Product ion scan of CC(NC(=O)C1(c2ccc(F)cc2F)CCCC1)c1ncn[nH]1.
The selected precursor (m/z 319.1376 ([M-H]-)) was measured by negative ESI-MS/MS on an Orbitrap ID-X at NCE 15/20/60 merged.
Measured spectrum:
abundant [> 30 %]: m/z 94.0406 [C4H4N3-],204.0822
less abundant [5–30 %]: m/z 121.0515 [C5H5N4-],149.0276,150.0354,177.0715,299.1308 [C16H16FN4O-],319.1372 [C16H17F2N4O-]
low abundance [≤ 5 %]: m/z 41.9981 [CNO-],175.0432,186.0717 [C12H9FN-]
